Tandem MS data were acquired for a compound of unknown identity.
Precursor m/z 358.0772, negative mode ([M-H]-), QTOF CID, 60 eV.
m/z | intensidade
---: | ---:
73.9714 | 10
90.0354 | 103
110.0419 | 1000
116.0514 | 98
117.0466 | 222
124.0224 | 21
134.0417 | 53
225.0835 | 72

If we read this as [M-H]-, the neutral should be 358.0772 + 1.0073 = 359.0845 Da.
107 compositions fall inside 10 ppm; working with C16H14FN5O2S (-2.1 ppm; RDBE 12).
Subformula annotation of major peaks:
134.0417 C8H5FN-, loss of C8H8N4O2S
110.0419 C6H5FN-, loss of C10H8N4O2S
90.0354 C6H4N-, loss of C10H9FN4O2S
Final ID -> O=C(CS(=O)Cc1nnnn1-c1ccccc1)Nc1cccc(F)c1 | C16H14FN5O2S
Some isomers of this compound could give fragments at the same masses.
